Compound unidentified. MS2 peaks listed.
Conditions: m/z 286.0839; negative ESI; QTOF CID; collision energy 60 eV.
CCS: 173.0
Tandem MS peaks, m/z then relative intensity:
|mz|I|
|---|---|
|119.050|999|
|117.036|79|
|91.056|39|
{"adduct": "[M-H]-", "formula": "C14H13N3O4", "smiles": "c12ccccc1C(C(=O)Nc1ccn(CC(=O)O)n1)CO2"}
